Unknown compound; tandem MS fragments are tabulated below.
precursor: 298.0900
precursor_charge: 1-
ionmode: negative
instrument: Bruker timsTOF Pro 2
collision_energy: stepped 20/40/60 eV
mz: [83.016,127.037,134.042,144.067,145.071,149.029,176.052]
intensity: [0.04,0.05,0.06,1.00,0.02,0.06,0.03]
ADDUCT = [M-H]-
FORMULA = C14H15F2NO4
SMILES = O=C(O)CC1COCCN1C(=O)Cc1c(F)cccc1F
